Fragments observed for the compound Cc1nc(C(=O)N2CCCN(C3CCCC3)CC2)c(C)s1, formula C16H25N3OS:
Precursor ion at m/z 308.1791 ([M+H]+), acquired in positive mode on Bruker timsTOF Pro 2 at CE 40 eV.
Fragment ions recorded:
140.017|1.00[C6H6NOS+]  197.075|0.16[C9H13N2OS+]  169.044|0.12[C7H9N2OS+]  98.991|0.06  183.059|0.05[C8H11N2OS+]  124.113|0.05[C8H14N+]  139.034|0.05[C6H7N2S+]  142.013|0.05
Ion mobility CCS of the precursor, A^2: 170.1
